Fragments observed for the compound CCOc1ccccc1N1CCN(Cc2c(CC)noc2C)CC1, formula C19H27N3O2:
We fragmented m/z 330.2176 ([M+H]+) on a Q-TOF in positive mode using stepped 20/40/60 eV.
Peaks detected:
strong [>30%]: 330.218 [C19H28N3O2+], 96.045 [C5H6NO+], 164.107 [C10H14NO+], 207.149 [C12H19N2O+], 205.134 [C12H17N2O+], 206.141 [C12H18N2O+], 134.060 [C8H8NO+], 124.076 [C7H10NO+]
medium [5-30%]: 149.083 [C9H11NO+], 136.075 [C8H10NO+], 150.090 [C9H12NO+], 120.044 [C7H6NO+]
CCS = 184.9
